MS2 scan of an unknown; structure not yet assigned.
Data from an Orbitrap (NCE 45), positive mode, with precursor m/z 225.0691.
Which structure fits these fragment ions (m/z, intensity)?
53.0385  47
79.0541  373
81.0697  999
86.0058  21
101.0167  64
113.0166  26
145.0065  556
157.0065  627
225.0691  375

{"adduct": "[M+H]+", "formula": "C10H12N2O2S", "smiles": "O=C(O)c1cnc(N2CC3CCC2C3)s1"}
